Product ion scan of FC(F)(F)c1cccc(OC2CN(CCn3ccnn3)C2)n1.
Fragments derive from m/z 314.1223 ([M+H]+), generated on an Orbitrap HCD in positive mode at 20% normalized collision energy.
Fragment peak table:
80.0493 12 C5H6N+
82.0649 12 C5H8N+
94.0649 35 C6H8N+
106.0650 12 C7H8N+
123.0915 19 C7H11N2+
151.0862 17 C8H11N2O+
151.0977 77 C7H11N4+
314.1222 100 C13H15F3N5O+
